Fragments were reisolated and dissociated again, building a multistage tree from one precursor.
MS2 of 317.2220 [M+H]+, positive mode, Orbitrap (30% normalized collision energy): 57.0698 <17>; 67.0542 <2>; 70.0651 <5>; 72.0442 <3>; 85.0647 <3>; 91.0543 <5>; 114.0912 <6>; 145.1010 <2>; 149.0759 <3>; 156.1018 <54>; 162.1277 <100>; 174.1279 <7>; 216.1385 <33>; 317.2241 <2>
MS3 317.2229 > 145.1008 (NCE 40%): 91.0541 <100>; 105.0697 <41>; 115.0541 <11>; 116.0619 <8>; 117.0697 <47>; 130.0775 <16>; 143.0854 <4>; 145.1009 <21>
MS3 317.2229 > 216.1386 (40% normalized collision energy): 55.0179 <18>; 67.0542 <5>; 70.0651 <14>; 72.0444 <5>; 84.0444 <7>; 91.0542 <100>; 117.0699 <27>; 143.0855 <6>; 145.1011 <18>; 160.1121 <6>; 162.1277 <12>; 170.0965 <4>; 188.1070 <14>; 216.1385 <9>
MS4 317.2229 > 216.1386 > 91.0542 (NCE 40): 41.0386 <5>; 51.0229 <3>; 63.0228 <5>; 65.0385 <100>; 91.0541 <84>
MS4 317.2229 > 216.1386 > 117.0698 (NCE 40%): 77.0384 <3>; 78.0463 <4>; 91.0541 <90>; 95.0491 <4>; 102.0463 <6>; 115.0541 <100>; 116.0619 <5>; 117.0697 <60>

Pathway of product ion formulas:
C19H29N2O2+ -(C8H16N2O2)-> C11H13+
C19H29N2O2+ -(C5H11NO)-> C14H18NO+ -(C7H11NO)-> C7H7+
C19H29N2O2+ -(C5H11NO)-> C14H18NO+ -(C5H9NO)-> C9H9+
Which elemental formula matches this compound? C19H28N2O2
What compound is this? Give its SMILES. CC(C)(C)C(=O)NCCC(=O)N1CCCC1Cc1ccccc1
